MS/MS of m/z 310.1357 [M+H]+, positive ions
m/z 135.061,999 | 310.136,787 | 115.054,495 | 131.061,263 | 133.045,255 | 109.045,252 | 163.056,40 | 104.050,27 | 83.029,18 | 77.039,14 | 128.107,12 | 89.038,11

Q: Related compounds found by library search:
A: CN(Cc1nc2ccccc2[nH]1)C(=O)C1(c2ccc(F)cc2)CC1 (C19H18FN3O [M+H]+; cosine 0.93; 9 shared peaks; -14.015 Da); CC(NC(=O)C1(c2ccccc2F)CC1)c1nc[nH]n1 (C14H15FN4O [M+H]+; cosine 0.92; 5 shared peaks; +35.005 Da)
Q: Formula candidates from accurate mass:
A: C18H16FN3O (+2.2 ppm), C11H24N3O3PS (+2.7 ppm), C17H21ClFNO (-3.7 ppm), C10H20F5N3S (-4.5 ppm), C14H22ClF2NO2 (-7.4 ppm); 33 CHNOPSFCl formulas within 10 ppm
Q: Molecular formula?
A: C18H16FN3O
Q: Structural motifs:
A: amide, benzene ring, imidazole, aryl fluoride
Q: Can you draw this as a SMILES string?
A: O=C(NCc1nc2ccccc2[nH]1)C1(c2ccc(F)cc2)CC1
Q: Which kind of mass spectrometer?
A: Bruker timsTOF Pro 2
Q: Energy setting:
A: 20/40/60 eV combined
Q: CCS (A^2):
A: 177.2
